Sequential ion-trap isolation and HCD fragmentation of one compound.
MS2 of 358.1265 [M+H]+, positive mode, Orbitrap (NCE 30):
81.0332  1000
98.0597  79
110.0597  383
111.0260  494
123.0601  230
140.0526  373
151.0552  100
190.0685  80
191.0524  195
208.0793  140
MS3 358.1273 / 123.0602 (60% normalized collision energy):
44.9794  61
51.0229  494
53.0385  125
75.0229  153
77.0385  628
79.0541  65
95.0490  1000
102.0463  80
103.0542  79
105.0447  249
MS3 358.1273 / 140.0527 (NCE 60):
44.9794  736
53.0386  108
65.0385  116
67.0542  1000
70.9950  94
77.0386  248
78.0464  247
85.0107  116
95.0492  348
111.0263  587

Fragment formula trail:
C20H21FNO2S+, minus C12H13NO2S gives C8H8F+
C20H21FNO2S+, minus C13H11FO2 gives C7H10NS+
formula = C20H20FNO2S
smiles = s1cccc1CCN(Cc1ccoc1)C(=O)CCc1ccccc1F
